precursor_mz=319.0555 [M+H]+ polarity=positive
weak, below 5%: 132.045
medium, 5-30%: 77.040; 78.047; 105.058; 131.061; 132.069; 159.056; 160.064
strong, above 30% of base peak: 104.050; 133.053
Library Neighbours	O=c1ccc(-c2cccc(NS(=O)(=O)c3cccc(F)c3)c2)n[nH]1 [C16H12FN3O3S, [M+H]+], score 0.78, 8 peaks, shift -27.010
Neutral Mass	318.0474
Candidate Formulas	C14H10N2O7 (-1.8 ppm), C15H11FN2O3S (+2.5 ppm), C11H15F4O2PS (+4.9 ppm); 90 CHNOPSFCl formulas within 10 ppm
Formula	C15H11FN2O3S
Groups	aniline nitrogen; sulfonamide; benzene ring; aryl fluoride
Smiles	O=S(=O)(Nc1cccc(-c2ncco2)c1)c1cccc(F)c1
Name	3-fluoro-N-[3-(1,3-oxazol-2-yl)phenyl]benzene-1-sulfonamide
Instrument	Bruker timsTOF Pro 2
Collision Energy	60 eV
Ccs	172.4
